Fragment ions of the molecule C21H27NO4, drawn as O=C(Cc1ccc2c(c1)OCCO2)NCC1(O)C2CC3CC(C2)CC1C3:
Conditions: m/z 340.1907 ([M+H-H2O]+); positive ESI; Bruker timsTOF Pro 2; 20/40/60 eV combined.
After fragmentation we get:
- >30%: 149.0603,164.1440,340.1922
- <5%: 77.0391,91.0547,105.0701,119.0858,123.0443,147.1174
